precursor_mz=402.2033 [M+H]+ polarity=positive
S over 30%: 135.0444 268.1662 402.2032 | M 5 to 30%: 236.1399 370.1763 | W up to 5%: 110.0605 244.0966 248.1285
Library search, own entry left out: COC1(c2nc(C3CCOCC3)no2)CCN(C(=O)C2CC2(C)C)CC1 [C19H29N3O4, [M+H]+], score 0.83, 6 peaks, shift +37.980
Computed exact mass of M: 401.1951
Formula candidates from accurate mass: C14H33ClN5O4P (+0.4 ppm), C21H27N3O5 (+2.4 ppm), C15H29F2N3O7 (-3.3 ppm), C17H29FN5O3P (-7.9 ppm); 84 CHNOPSFCl formulas within 10 ppm
Predicted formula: C21H27N3O5
Give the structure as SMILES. COC1(c2nc(C3CCOCC3)no2)CCN(C(=O)c2cc(C)ccc2O)CC1
Q: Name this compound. 2-{4-methoxy-4-[3-(oxan-4-yl)-1,2,4-oxadiazol-5-yl]piperidine-1-carbonyl}-4-methylphenol
Instrument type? Bruker timsTOF Pro 2
Collision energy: 20 eV
Collision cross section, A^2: 194.7
